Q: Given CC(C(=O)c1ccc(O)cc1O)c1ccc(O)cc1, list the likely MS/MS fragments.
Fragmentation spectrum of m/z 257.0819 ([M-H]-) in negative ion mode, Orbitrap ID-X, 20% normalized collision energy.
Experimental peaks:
109.029 9 C6H5O2-
239.070 2 C15H11O3-
257.081 100 C15H13O4-
